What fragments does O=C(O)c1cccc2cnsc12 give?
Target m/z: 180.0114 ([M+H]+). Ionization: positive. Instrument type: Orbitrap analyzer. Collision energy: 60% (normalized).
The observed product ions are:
63.023;8  65.038;11  90.034;25
106.995;18  109.010;35  134.006;100(C7H4NS+)
152.016;8(C7H6NOS+)  162.001;13(C8H4NOS+)
